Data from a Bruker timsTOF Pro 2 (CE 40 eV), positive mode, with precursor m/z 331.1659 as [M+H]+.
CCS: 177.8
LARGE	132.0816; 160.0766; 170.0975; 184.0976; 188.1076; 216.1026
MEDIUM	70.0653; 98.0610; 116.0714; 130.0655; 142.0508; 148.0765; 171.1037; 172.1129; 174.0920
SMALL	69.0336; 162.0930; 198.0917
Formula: C18H22N2O4
Groups: carboxylic acid, amide, lactam, benzene ring, pyrrolidine
Smiles: O=C(O)C1CCN(C(=O)CCCN2C(=O)CCc3ccccc32)C1
